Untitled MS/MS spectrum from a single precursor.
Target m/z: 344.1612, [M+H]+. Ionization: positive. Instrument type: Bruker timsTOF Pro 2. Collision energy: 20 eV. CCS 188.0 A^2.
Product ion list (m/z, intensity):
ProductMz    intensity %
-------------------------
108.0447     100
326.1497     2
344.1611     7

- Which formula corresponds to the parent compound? C18H21N3O4
- What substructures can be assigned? amide; lactam; methoxy; benzene ring
- What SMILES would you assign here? COc1cc(OC)cc(N2CCC(NC(=O)c3cc[nH]c3C)C2=O)c1
